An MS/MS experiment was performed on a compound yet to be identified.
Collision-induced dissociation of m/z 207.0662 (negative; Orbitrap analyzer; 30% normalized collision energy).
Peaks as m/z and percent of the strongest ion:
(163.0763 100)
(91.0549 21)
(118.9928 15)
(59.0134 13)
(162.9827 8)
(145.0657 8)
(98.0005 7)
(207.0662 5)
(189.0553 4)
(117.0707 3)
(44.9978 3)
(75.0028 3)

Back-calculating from [M-H]-, 207.0662 + 1.0073 yields a neutral mass of 208.0735 Da.
Considering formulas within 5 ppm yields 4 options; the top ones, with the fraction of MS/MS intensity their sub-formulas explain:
C11H12O4 -0.4 ppm, 79%
C9H14F2OS +0.6 ppm, 18%
C5H13N4O3P +4.6 ppm, 5%
C9H14F2OS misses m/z 163.0763; C11H12O4 gets it as C10H11O2-.
We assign C11H12O4, which fits the MS/MS peaks best (-0.4 ppm; RDBE = 6).
Annotated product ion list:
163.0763 C10H11O2-, loss of carbon dioxide (CO2)
145.0657 C10H9O-, loss of CH2O3
98.0005 C4H2O3-, loss of C7H9O
91.0549 C7H7-, loss of C4H4O4
59.0134 C2H3O2-, loss of C9H8O2; acetate or sugar cross-ring ion
Substructures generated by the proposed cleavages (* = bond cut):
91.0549 *Cc1ccccc1
59.0134 *CC(=O)O
What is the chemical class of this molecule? Phenylpropanoic acids
Taken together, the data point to 2-benzylsuccinic acid (C11H12O4; O=C(O)CC(Cc1ccccc1)C(=O)O).
